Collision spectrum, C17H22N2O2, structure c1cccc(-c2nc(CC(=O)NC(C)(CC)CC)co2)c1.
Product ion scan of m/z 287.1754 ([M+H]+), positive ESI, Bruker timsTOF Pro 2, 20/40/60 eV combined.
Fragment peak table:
77.039 (6), 103.055 (58),
105.034 (6), 130.066 (14),
158.061 (25), 186.056 (47),
203.082 (100), 287.177 (2)
